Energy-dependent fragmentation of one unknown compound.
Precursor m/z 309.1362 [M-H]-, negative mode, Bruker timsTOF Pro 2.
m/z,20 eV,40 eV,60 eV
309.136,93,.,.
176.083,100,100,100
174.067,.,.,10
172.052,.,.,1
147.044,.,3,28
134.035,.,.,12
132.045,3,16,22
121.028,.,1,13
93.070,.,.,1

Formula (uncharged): C17H18N4O2
Enter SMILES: Cc1ccc2oc(C(=O)Nc3cc(C4CCCC4)[nH]n3)cc2n1
Any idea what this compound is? N-(5-cyclopentyl-1H-pyrazol-3-yl)-5-methylfuro[3,2-b]pyridine-2-carboxamide
